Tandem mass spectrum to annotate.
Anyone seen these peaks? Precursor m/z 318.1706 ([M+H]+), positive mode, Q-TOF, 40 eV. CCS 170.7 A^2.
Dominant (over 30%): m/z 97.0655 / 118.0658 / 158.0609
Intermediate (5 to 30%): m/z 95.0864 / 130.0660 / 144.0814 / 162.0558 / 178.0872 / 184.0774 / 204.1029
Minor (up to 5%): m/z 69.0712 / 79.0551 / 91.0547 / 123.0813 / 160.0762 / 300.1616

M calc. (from [M+H]+): 318.1706 - 1.0073 = 317.1633 Da
Of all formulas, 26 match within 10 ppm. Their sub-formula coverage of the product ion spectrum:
C11H23N7O2S -0.2 ppm, 62%
C18H23NO4 +1.9 ppm, 96%
C16H20FN5O -5.9 ppm, 83%
C11H20FN7O3 +6.8 ppm, 63%
Only C18H23NO4 explains m/z 162.0558, assigning it to C9H8NO2+; C16H20FN5O does not.
The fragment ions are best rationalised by C18H23NO4 (delta +1.9 ppm, RDBE 8).
Proposed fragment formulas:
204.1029 C12H14NO2+, loss of C6H10O2
162.0558 C9H8NO2+, loss of C9H16O2
158.0609 C10H8NO+, loss of C8H16O3
130.0660 C9H8N+, loss of C9H16O4
118.0658 C8H8N+, loss of C10H16O4
97.0655 C6H9O+, loss of C12H15NO3
95.0864 C7H11+, loss of C11H13NO4
Which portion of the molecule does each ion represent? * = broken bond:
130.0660 *CC1CN(*)c2ccccc21
118.0658 *C1CN(*)c2ccccc21
Confirmed: CC1OC(C)C(C(=O)N2CC(CC(=O)O)c3ccccc32)C1C (C18H23NO4).
